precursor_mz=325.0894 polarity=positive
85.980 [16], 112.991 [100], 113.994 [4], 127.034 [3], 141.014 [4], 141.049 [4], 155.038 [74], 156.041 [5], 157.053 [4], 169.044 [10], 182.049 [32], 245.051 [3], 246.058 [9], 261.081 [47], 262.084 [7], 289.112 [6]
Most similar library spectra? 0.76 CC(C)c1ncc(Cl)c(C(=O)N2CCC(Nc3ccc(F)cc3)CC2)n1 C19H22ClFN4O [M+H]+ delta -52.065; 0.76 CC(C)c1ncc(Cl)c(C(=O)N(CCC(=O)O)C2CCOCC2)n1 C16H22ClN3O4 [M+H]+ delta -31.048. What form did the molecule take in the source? [M+H]+. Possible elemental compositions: C12H22ClN2O2PS (-2.1 ppm), C14H17ClN4OS (+3.0 ppm), C20H9FN4 (+3.1 ppm), C9H17N4O7P (-4.2 ppm), C9H19F3N2O3S2 (+9.9 ppm); 78 CHNOPSFCl formulas within 10 ppm. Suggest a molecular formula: C14H17ClN4OS. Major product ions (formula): 289.112 C14H17N4OS+, 261.081 C12H13N4OS+, 182.049 C8H9ClN3+, 155.038 C7H8ClN2+, 112.991 C4H2ClN2+. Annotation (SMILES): CCN(C(=O)c1nc(C(C)C)ncc1Cl)c1nc(C)cs1. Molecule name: 5-chloro-N-ethyl-N-(4-methyl-1,3-thiazol-2-yl)-2-(propan-2-yl)pyrimidine-4-carboxamide. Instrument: Bruker timsTOF Pro 2. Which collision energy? 40 eV. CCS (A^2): 173.5.
